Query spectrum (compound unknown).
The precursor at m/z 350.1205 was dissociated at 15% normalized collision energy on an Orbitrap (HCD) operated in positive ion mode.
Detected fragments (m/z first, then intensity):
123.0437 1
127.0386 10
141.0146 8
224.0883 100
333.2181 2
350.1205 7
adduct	[M+H]+
formula	C18H17F2NO4
smiles	C1CN(C(=O)c2c(F)cccc2F)CCC1Oc1cc(C)oc(=O)c1
